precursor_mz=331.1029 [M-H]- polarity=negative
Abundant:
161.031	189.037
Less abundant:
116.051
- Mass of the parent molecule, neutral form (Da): 332.1096
- Formulas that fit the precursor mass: C10H25ClN4O2S2 (-1.7 ppm), C19H16N4S (+1.8 ppm), C11H21FO10 (-5.1 ppm), C8H13F5N8O (-9.2 ppm); 73 CHNOPSFCl formulas within 10 ppm
- Molecular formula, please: C19H16N4S
- Unsaturation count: 14
- Structure, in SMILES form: Cc1ccc(-c2nnc(SCc3cccc4cccnc34)[nH]2)cc1
- Which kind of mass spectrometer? Bruker timsTOF Pro 2
- Collision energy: 40 eV
- Collision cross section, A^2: 187.3
